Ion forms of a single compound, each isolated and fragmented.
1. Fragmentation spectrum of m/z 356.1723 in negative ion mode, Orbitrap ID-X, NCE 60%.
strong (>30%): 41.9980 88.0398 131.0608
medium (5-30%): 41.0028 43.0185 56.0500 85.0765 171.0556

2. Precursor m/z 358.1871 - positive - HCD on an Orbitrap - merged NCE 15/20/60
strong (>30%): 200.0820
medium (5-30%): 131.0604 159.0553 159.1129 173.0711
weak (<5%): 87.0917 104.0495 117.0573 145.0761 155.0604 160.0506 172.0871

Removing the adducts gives 357.1796 from 356.1723 as [M-H]-; 357.1798 from 358.1871 as [M+H]+.
Neutral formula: C18H23N5O3. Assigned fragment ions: from the [M-H]- precursor, 131.0608 C8H7N2-; 88.0398 C3H6NO2-; 85.0765 C4H9N2-; 41.9980 CNO-; 41.0028 C2HO-. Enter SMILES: Cc1ccn(-c2ccccc2NC(=O)N2CCN(C(=O)C(C)O)CC2)n1.
